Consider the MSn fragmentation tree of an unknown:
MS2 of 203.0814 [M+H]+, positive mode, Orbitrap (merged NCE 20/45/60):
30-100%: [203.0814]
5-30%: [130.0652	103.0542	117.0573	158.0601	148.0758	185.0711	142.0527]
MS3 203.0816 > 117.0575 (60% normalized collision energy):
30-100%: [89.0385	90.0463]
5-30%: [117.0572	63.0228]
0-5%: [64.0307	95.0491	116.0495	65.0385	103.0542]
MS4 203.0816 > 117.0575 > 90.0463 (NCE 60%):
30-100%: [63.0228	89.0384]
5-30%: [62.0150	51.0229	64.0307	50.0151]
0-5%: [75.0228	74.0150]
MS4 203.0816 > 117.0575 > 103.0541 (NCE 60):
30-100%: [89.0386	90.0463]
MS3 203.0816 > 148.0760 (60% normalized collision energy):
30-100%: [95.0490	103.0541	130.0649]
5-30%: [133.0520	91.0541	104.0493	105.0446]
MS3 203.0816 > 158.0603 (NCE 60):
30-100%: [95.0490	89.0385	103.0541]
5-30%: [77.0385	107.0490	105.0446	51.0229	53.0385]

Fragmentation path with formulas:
C11H11N2O2+ -(C2HNO)-> C9H10NO+
C11H11N2O2+ -(CH3NO)-> C10H8NO+
FORMULA: C11H10N2O2
SMILES: Cc1ccc(-n2ccnc2)c(C(=O)O)c1
